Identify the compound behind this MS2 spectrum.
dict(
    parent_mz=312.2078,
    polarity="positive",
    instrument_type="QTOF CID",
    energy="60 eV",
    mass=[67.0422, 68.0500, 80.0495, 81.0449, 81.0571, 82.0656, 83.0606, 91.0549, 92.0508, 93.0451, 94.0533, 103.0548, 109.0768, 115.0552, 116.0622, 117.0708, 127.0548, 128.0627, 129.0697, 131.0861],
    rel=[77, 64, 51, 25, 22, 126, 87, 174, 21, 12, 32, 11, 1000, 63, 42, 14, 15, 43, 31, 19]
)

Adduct [M+H]+ -> M = 312.2078 - 1.0073 = 311.2005 Da
Entry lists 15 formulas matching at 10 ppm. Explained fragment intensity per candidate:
C16H26FN3O2 -1.2 ppm, 94%
C19H25N3O +2.4 ppm, 100%
C12H22FN9 +7.4 ppm, 99%
C16H29N3OS -8.4 ppm, 92%
Final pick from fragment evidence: C19H25N3O, at +2.4 ppm, RDBE 9.
The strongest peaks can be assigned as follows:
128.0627 C10H8+, loss of C9H18N3O
115.0552 C9H7+, loss of C10H19N3O
109.0768 C6H9N2+, loss of C13H17NO
91.0549 C7H7+, loss of C12H19N3O; benzyl/tropylium
83.0606 C4H7N2+, loss of C15H19NO
82.0656 C5H8N+, loss of C14H18N2O
80.0495 C5H6N+, loss of C14H20N2O
68.0500 C4H6N+, loss of C15H20N2O
67.0422 C4H5N+, loss of C15H21N2O
Which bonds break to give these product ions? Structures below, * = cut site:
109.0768 *CCc1cnn(C)c1
91.0549 *C(*)c1ccccc1
83.0606 *c1cnn(C)c1
The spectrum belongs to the C19H25N3O compound Cn1cc(CCN2CC(c3ccccc3)C3COCCC32)cn1.
Heads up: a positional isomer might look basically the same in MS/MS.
